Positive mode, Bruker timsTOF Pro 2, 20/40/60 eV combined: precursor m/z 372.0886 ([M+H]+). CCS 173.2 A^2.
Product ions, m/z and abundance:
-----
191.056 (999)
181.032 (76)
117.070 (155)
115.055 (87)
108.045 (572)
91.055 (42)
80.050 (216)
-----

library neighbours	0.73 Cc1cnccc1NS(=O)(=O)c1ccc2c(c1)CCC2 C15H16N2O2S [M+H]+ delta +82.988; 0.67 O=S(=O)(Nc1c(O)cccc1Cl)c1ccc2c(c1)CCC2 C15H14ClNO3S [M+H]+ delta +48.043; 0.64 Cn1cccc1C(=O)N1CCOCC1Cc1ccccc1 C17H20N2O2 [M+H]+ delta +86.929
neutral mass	371.0803
candidate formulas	C17H16F3NO3S (+2.8 ppm), C11H17F3N5O2PS (+5.5 ppm), C17H13F4NO4 (+8.8 ppm); 131 CHNOPSFCl formulas within 10 ppm
formula	C17H16F3NO3S
smiles	O=S(=O)(Nc1ccccc1OCC(F)(F)F)c1ccc2c(c1)CCC2
